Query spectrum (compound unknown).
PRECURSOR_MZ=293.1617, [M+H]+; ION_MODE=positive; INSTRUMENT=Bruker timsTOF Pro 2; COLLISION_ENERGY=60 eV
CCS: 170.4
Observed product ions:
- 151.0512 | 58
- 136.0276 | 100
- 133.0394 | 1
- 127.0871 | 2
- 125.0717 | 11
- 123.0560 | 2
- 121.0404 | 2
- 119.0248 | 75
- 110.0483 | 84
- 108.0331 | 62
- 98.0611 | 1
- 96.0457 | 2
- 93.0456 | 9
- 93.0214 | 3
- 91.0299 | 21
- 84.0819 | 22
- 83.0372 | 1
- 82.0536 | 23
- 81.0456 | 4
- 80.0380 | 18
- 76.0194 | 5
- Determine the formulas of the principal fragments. 151.0512 C7H7N2O2+, 136.0276 C6H4N2O2+, 119.0248 C6H3N2O+, 110.0483 C5H6N2O+, 108.0331 C5H4N2O+, 91.0299 C5H3N2+, 84.0819 C5H10N+, 82.0536 C4H6N2+
- Seeing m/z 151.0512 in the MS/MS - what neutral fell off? C7H14N2O
- Formula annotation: C14H20N4O3
- What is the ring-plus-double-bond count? 7
- Can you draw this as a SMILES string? COc1ccc(NC(=O)NC2CCN(C(C)=O)CC2)cn1
